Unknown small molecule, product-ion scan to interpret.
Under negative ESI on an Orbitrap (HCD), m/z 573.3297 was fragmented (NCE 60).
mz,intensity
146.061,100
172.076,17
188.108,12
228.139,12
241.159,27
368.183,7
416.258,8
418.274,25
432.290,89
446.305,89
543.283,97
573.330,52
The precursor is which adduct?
[M-H]-
Give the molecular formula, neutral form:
C33H45F3N2O3
2D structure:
CC1(C)CCC2(C(=O)NCC(F)(F)F)CCC3(C)C(C(=O)CC4C5(C)C=C(C#N)C(=O)C(C)(C)C5CCC43C)C2C1
Annotated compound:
CDDO-dhTFEA
